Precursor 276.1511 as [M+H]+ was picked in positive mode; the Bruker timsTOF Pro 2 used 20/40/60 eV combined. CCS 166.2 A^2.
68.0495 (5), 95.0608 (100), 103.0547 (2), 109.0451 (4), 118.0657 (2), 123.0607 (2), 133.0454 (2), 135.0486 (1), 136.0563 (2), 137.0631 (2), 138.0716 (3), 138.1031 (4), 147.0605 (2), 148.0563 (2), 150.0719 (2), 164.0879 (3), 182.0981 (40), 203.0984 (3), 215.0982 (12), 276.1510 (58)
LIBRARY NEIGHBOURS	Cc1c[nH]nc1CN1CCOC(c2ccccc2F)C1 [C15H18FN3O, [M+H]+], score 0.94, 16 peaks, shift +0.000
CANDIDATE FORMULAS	C15H18FN3O (+1.6 ppm), C12H19F2N3O2 (-2.6 ppm), C10H21N5O2S (+8.1 ppm); 12 CHNOPSFCl formulas within 10 ppm
FORMULA	C15H18FN3O
PRECURSOR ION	C15H19FN3O+
RDBE	8
GROUPS	tertiary amine; benzene ring; morpholine; pyrazole; aryl fluoride
NAME	2-(3-fluorophenyl)-4-[(4-methyl-1H-pyrazol-3-yl)methyl]morpholine
SMILES	Cc1c[nH]nc1CN1CCOC(c2cccc(F)c2)C1
